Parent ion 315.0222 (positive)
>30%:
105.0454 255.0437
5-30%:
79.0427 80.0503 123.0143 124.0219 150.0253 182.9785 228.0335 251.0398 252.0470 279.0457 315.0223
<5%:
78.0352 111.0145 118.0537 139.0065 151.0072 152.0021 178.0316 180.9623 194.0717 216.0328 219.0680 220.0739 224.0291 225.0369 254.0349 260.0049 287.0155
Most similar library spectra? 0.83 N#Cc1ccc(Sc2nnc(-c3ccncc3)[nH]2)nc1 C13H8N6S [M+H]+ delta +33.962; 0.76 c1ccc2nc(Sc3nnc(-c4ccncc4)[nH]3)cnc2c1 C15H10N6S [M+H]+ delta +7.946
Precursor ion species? [M+H]+
Uncharged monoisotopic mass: 314.0141
Which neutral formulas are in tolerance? C13H7ClN6S (+2.5 ppm), C13H9F3N2S2 (-3.2 ppm), C8H12FN2O6PS (+3.7 ppm); 97 CHNOPSFCl formulas within 10 ppm
Based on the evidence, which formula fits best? C13H7ClN6S
Ion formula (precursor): C13H8ClN6S+
Assigned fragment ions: 279.0457 C13H7N6S+, 178.0316 C7H6N4S+, 105.0454 C6H5N2+, 80.0503 C5H6N+, 79.0427 C5H5N+
SMILES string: c1(-c2ccncc2)nnc(Sc2ncc(C#N)cc2Cl)[nH]1
Instrument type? Bruker timsTOF Pro 2
CE: 40 eV
Collision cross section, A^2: 175.7
